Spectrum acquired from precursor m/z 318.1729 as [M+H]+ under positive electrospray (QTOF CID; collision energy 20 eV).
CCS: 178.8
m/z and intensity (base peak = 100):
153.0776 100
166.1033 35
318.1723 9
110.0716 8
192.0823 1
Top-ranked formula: C16H20FN5O
Annotated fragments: 166.1033 C10H13FN+; 153.0776 C6H9N4O+; 110.0716 C5H8N3+
Canonical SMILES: c1(C(C)NC(=O)N2CCC(c3cccc(F)c3)C2)nncn1C
